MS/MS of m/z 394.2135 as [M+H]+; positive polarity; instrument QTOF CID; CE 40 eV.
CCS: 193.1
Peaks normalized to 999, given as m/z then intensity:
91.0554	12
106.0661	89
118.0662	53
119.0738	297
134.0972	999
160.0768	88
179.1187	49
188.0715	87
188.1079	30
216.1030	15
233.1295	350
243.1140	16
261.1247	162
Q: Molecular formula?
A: C23H27N3O3
Q: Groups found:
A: amide, lactam, benzene ring
Q: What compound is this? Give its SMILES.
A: CCc1ccccc1N1CC(C(=O)Nc2ccc(CC(=O)N(C)C)cc2)CC1=O
